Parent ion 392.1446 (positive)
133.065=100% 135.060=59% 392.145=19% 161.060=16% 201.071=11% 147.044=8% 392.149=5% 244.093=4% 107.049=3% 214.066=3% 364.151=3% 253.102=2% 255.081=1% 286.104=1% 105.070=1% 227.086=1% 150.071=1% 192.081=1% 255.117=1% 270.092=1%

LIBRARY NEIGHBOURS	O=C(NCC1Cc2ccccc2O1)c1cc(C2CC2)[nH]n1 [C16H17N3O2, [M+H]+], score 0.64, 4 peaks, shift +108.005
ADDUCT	[M+H-H2O]+
CANDIDATE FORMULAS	C16H29Cl2N5OS (+2.2 ppm), C24H21F2NO3 (-2.6 ppm), C18H26ClF2NO5 (+2.8 ppm), C19H19N7O4 (-4.8 ppm); 74 CHNOPSFCl formulas within 5 ppm
FORMULA	C24H21F2NO3
CLASS	Organoheterocyclic compounds > Lactams > Beta lactams
GROUPS	lactam, phenol, alcohol, benzene ring, aryl fluoride
SMILES	O=C1C(CCC(O)c2ccc(F)cc2)C(c2ccc(O)cc2)N1c1ccc(F)cc1
NAME	Ezetimibe
INSTRUMENT	Orbitrap ID-X
COLLISION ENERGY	20% (normalized)
